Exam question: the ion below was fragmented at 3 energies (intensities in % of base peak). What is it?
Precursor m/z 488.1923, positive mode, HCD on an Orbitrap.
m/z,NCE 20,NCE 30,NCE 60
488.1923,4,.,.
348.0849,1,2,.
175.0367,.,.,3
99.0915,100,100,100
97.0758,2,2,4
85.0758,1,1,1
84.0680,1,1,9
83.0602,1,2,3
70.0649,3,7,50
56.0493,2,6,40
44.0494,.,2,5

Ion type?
[M+H]+
Identify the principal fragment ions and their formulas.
99.0915 C5H11N2+, 70.0649 C4H8N+, 56.0493 C3H6N+
Molecular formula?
C24H24F3N5O3
2D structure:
Cc1cc(-c2nc(CN3CCNCC3)no2)cc2c1C(=O)N(Cc1ccc(OC(F)(F)F)cc1)C2
